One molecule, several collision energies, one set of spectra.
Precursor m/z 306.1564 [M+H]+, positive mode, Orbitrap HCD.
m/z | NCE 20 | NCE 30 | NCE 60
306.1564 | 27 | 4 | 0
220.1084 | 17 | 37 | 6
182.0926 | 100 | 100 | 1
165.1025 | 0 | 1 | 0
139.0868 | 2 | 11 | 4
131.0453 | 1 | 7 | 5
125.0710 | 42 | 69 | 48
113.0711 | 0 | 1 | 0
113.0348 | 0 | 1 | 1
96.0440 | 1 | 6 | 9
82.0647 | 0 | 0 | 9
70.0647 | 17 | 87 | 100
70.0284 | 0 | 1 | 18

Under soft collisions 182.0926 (C8H12N3O2+) leads; under hard collisions 70.0647 (C4H8N+) leads.
Question: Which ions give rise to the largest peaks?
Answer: 220.1084 C11H14N3O2+, 182.0926 C8H12N3O2+, 139.0868 C7H11N2O+, 125.0710 C6H9N2O+, 70.0647 C4H8N+, 70.0284 C3H4NO+
Question: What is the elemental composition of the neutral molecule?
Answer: C14H19N5O3
Question: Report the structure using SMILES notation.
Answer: Cc1cc(C)nc(OC2CCN(C(=O)N3CCNC3=O)C2)n1
